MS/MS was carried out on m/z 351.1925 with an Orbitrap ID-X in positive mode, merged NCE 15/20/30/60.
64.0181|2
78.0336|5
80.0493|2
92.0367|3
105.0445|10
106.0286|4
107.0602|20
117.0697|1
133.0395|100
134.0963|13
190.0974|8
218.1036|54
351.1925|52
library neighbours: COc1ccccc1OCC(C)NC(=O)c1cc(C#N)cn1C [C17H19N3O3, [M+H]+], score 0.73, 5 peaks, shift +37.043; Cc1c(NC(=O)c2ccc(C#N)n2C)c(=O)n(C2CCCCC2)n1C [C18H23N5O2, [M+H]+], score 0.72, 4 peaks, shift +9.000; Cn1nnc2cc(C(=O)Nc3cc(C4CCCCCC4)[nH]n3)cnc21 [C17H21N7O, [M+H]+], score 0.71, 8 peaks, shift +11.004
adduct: [M+H]+
formula: C19H22N6O
fragments: 218.1036 C10H12N5O+, 134.0963 C9H12N+, 107.0602 C6H7N2+, 92.0367 C5H4N2+
rdbe: 12
name: 3-methyl-N-[2-(1,2,3,4-tetrahydroisoquinolin-2-yl)propyl]-3H-[1,2,3]triazolo[4,5-b]pyridine-6-carboxamide
smiles: CC(CNC(=O)c1cnc2c(c1)nnn2C)N1CCc2ccccc2C1
